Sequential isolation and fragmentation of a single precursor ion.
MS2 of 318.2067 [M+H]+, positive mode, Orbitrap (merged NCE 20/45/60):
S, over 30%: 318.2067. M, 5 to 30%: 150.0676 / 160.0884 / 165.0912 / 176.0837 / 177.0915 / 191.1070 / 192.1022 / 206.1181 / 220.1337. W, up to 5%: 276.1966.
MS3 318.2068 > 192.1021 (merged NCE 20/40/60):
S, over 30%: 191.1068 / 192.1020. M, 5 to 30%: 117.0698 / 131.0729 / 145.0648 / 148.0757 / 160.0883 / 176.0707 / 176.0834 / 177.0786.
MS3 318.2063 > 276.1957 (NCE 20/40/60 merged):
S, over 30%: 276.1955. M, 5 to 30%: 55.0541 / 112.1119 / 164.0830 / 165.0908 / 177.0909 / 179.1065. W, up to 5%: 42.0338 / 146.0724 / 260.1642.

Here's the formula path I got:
C19H28NO3+ -(C8H14O)-> C11H14NO2+
C19H28NO3+ -(C2H2O)-> C17H26NO2+
{"formula": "C19H27NO3", "class": "Organoheterocyclic compounds > Tetrahydroisoquinolines", "smiles": "COc1cc2c(cc1OC)C1CC(=O)C(CC(C)C)CN1CC2"}
